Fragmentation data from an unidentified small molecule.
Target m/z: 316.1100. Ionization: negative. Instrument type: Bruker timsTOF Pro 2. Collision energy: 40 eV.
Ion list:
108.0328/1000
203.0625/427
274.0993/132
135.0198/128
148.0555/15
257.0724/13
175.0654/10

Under [M-H]-, neutral M equals 316.1100 + 1.0073 = 317.1173 Da.
Taking C16H16FN3O3 from the 49 candidates at 10 ppm (-0.9 ppm error, RDBE 10).
The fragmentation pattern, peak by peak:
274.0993 C14H13FN3O2-, loss of ketene (C2H2O)
203.0625 C11H8FN2O-, loss of C5H7NO2
135.0198 C6H3N2O2-, loss of C10H12FNO
108.0328 C5H4N2O-, loss of C11H11FNO2
Annotated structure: 2-acetamido-N-[5-(4-fluorophenoxy)pyridin-2-yl]propanamide (C16H16FN3O3), CC(=O)NC(C)C(=O)Nc1ccc(Oc2ccc(F)cc2)cn1
Note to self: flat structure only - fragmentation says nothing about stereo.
